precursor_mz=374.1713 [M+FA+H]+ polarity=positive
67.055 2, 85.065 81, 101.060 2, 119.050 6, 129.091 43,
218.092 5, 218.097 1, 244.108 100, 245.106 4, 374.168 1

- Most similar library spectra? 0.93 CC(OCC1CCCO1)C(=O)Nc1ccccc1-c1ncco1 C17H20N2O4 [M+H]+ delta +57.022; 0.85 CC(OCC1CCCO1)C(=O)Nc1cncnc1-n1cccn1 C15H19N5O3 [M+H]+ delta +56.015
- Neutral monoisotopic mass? 327.1583
- Proposed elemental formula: C18H21N3O3
- Write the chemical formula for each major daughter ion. 244.108 C13H14N3O2+, 218.092 C11H12N3O2+, 119.050 C8H7O+
- Functional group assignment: amide, lactam, benzene ring, piperazine
- Annotation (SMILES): O=C(C1CC(=O)N(c2ccccc2)C1)N1CCN(C2CC2)C(=O)C1
- Instrument: Bruker timsTOF Pro 2
- CE: 20 eV
- Collision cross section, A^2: 196.5
